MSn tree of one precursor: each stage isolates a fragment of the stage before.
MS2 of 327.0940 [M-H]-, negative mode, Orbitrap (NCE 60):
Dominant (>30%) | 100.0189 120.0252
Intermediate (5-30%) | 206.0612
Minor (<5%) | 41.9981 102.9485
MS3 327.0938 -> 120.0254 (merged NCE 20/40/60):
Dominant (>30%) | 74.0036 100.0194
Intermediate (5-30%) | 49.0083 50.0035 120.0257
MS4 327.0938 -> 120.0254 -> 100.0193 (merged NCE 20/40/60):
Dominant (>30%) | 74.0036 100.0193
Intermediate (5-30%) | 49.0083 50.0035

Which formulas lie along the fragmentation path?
C21H12FN2O- -(C14H9NO)-> C7H3FN- -(FH)-> C7H2N-
formula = C21H13FN2O
smiles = N#Cc1ccc(C(=O)Nc2ccc3c(c2)Cc2ccccc2-3)c(F)c1
